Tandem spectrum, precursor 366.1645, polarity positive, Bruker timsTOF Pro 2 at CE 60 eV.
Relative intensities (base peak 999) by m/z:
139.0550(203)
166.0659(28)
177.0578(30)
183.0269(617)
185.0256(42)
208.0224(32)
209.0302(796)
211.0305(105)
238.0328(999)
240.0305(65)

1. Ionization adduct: [M+H]+
2. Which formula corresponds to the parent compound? C21H23N3OS
3. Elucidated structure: CN(C)C1CCCN(C(=O)c2ccccc2Sc2ccccc2C#N)C1
